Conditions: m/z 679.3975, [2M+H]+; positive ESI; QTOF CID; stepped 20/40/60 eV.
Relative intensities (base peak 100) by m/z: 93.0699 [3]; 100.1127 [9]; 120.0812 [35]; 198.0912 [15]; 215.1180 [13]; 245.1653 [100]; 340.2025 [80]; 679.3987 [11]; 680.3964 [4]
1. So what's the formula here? C20H25N3O2
2. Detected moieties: urea, benzene ring, pyridine
3. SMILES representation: O=C(NCc1ccc(Cn2ccccc2=O)cc1)NCC1CCCC1
4. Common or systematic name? 3-(cyclopentylmethyl)-1-({4-[(2-oxo-1,2-dihydropyridin-1-yl)methyl]phenyl}methyl)urea
